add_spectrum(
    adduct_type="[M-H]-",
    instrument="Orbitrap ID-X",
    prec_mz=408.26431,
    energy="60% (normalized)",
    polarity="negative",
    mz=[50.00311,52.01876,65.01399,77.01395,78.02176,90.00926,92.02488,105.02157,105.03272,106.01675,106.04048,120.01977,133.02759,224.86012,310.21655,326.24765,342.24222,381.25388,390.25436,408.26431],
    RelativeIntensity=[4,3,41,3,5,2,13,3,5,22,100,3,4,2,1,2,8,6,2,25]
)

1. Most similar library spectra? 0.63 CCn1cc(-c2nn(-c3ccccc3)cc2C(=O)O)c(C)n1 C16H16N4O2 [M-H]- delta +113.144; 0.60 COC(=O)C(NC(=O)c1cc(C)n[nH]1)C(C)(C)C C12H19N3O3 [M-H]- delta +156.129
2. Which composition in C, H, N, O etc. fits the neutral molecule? C25H35N3O2
3. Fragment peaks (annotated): 106.04048 C5H4N3-; 106.01675 C5H2N2O-; 65.01399 C3HN2-
4. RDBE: 10
5. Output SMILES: CC1(O)CCC2C(CCC3C2CCC2(C)C(C(=O)Cn4cc(C#N)cn4)CCC32)C1
6. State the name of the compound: Zuranolone
